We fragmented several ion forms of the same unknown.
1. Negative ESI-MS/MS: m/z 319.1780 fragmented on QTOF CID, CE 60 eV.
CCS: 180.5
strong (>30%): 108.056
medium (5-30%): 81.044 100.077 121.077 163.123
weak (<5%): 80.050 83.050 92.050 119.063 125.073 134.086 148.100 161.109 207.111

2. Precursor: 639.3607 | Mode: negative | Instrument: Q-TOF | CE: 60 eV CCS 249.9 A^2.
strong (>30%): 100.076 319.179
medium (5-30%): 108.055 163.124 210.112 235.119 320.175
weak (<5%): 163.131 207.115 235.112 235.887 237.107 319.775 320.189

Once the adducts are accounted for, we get 320.1853 from 319.1780 as [M-H]-; 320.1840 from 639.3607 as [2M-H]-.
Formula: C16H24N4O3
Fragments: from the [M-H]- precursor, 134.086 C8H10N2-; 121.077 C7H9N2-; 108.056 C5H6N3-; 100.077 C5H10NO-; 92.050 C6H6N-
Name: (3S,4R)-3-(4-cyclopropyl-1H-1,2,3-triazol-1-yl)-4-(3-methylbutanamido)cyclopentane-1-carboxylic acid
Smiles: CC(C)CC(=O)NC1CC(C(=O)O)CC1n1cc(C2CC2)nn1
